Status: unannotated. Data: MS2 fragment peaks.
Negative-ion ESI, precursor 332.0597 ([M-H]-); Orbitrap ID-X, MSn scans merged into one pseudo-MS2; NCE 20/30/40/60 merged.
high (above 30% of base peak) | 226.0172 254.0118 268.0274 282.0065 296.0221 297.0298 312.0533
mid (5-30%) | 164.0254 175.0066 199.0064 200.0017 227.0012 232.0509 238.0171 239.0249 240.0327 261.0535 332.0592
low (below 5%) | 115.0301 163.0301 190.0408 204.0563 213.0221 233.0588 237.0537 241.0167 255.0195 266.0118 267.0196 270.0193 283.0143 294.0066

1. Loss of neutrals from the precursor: FH (hydrogen fluoride) to 312.0533
2. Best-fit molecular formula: C16H13ClFN3O2
3. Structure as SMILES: COc1cc2ncnc(Nc3ccc(Cl)cc3F)c2cc1OC
